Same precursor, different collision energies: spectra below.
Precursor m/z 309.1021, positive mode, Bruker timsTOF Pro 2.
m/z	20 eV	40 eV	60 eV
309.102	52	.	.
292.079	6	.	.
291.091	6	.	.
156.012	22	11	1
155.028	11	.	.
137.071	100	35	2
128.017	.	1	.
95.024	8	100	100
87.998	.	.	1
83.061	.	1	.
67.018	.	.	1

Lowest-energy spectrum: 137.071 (C7H9N2O+) on top. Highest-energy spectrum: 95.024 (C4H3N2O+) on top.
How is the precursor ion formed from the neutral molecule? [M+H]+
What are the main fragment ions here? 156.012 C6H6NO2S+, 155.028 C6H7N2OS+, 137.071 C7H9N2O+, 95.024 C4H3N2O+
Neutral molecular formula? C13H16N4O3S
Structure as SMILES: Cc1nc(CNC(=O)c2ccn(C(C)C)n2)sc1C(=O)O
